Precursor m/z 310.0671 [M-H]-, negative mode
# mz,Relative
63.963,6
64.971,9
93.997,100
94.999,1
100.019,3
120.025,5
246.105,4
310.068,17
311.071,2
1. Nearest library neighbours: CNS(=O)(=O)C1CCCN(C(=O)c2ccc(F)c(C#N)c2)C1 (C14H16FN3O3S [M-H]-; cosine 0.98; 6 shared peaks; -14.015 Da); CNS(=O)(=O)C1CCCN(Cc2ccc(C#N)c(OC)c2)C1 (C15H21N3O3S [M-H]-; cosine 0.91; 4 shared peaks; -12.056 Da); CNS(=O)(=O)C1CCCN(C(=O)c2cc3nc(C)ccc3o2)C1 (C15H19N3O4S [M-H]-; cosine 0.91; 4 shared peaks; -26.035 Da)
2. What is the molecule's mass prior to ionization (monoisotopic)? 311.0740
3. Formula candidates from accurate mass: C13H14FN3O3S (+1.2 ppm), C16H10F5N (+3.3 ppm), C12H19ClFNO3S (-4.6 ppm), C11H11F2N7S (-6.7 ppm), C14H15FNO4P (+6.8 ppm); 61 CHNOPSFCl formulas within 10 ppm
4. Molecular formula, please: C13H14FN3O3S
5. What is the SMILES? CNS(=O)(=O)C1CCN(C(=O)c2ccc(F)c(C#N)c2)C1
6. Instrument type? Bruker timsTOF Pro 2
7. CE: 20/40/60 eV combined
8. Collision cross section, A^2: 166.6
